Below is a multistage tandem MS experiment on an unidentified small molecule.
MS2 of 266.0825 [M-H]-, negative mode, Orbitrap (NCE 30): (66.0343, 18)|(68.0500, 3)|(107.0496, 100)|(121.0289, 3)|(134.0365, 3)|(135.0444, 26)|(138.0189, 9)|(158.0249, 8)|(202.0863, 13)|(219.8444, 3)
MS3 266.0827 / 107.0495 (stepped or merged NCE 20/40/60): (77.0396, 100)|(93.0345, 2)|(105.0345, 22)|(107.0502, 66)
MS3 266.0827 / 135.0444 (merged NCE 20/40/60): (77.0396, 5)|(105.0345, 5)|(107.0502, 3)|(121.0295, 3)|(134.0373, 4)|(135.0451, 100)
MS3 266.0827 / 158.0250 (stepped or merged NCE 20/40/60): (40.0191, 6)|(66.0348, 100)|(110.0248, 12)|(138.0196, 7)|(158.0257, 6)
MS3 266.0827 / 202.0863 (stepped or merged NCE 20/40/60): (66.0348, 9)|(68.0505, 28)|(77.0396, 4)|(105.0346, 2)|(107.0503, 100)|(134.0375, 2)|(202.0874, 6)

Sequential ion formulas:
C13H13FNO4-, minus C6H6FNO3 gives C7H7O-
C13H13FNO4-, minus C5H6FNO2 gives C8H7O2-
C13H13FNO4-, minus C4H9FO2 gives C9H4NO2-
C13H13FNO4-, minus CHFO2 gives C12H12NO2-
FORMULA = C13H14FNO4
SMILES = C1(F)CC(C(=O)O)N(C(=O)OCc2ccccc2)C1
